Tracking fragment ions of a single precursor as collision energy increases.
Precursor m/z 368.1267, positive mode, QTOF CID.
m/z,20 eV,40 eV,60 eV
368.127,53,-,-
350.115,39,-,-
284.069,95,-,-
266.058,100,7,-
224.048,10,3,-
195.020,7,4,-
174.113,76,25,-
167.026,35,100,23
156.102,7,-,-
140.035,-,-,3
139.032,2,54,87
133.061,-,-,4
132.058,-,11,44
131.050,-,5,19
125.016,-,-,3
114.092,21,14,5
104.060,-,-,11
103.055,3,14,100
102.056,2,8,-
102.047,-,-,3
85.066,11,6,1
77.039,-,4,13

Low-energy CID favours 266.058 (C13H13ClNO3+), whereas high-energy CID favours 103.055 (C8H7+).
ADDUCT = [M+H]+
FRAGMENTS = 350.115 C18H21ClNO4+; 284.069 C13H15ClNO4+; 266.058 C13H13ClNO3+; 224.048 C11H11ClNO2+; 174.113 C8H16NO3+; 167.026 C9H8ClO+; 139.032 C8H8Cl+; 131.050 C9H7O+
FORMULA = C18H22ClNO5
SMILES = O=C(O)CCN(C(=O)C1COc2ccc(Cl)cc2C1)C1CCOCC1
